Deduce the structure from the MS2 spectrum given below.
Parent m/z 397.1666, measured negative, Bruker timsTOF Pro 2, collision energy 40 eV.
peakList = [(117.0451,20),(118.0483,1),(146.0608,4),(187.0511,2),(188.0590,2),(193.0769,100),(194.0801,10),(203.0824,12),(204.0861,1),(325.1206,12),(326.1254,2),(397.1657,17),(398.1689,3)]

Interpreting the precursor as [M-H]- gives M = 397.1666 + 1.0073, i.e. 398.1739 Da.
Got 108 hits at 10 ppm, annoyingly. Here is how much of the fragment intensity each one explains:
C14H20F2N10O2 0.0 ppm, 97%
C24H22N4O2 -1.0 ppm, 96%
C19H22F4N4O +2.3 ppm, 98%
C17H22N10S -2.7 ppm, 96%
C17H19FN10O +2.9 ppm, 98%
Fragment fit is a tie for C24H22N4O2 and C19H22F4N4O. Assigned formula C24H22N4O2 (-1.0 ppm, RDBE 16).
Taking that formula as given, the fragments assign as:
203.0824 C11H11N2O2-, loss of C13H10N2
193.0769 C13H9N2-, loss of C11H12N2O2
146.0608 C9H8NO-, loss of C15H13N3O
117.0451 C7H5N2-, loss of C17H16N2O2
Record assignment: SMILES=CN(C)C(=O)Cc1ccc(NC(=O)c2ccc(-n3cnc4ccccc43)cc2)cc1; formula=C24H22N4O2
